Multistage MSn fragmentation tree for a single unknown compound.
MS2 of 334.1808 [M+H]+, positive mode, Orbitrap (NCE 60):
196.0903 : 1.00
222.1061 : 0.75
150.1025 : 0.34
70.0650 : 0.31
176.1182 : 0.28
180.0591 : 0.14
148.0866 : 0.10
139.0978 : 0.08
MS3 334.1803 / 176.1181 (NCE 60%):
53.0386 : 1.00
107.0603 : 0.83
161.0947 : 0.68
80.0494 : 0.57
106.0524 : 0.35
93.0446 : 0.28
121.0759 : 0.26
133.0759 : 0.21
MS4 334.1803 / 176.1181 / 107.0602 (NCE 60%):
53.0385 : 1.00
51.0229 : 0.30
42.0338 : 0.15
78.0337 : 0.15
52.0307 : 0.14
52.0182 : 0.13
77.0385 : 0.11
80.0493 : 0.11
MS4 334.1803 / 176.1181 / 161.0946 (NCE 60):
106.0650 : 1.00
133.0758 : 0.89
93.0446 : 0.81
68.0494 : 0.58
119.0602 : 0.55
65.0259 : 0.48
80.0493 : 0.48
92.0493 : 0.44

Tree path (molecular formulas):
C15H24N7S+, minus C5H10N4S gives C10H14N3+, minus C4H7N gives C6H7N2+
C15H24N7S+, minus C5H10N4S gives C10H14N3+, minus CH3 gives C9H11N3+
Which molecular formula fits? C15H23N7S. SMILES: CCc1cc(N2CCN(CCn3nccn3)CC2)nc(SC)n1.
